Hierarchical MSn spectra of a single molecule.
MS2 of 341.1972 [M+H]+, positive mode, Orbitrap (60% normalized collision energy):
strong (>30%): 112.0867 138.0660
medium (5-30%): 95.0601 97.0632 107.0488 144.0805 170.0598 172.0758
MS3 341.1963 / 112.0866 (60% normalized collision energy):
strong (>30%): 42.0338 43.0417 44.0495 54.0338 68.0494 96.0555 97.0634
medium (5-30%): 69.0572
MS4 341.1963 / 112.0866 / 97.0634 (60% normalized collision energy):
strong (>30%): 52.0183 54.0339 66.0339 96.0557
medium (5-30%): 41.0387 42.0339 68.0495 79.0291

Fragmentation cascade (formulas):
C19H25N4O2+, minus C14H15NO2 gives C5H10N3+, minus CH3 gives C4H7N3+
Question: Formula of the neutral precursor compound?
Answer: C19H24N4O2
Question: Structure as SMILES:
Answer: n1c(C)cc(NC(=O)NC2CC3(CCCC3)Oc3ccccc32)n1C
